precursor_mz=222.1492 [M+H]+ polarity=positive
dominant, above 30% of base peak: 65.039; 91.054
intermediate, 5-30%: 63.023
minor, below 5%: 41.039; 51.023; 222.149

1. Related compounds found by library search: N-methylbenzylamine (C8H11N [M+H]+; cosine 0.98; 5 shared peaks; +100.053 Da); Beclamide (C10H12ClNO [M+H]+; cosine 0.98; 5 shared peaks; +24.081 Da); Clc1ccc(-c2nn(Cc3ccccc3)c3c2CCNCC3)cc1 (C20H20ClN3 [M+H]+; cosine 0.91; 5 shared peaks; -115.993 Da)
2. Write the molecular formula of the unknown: C13H19NO2
3. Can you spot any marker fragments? 91.054 = benzyl/tropylium
4. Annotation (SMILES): CCC(C)(C)C(=O)N(O)Cc1ccccc1
5. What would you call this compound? RIPA-56
6. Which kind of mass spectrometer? Orbitrap ID-X, MSn scans merged into one pseudo-MS2
7. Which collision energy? merged NCE 20/30/40/60
